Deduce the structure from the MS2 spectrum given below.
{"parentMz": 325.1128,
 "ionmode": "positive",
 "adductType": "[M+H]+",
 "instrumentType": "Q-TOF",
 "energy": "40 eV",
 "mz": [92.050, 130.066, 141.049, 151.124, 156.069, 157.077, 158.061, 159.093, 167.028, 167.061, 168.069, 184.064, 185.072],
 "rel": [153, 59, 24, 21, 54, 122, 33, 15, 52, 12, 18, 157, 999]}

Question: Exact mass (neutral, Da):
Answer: 324.1045
Question: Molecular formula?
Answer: C17H16N4OS
Question: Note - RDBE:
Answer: 12
Question: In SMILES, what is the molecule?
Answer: O=C(Nc1ncc(C2CC2)s1)c1cccn1Cc1ccncc1
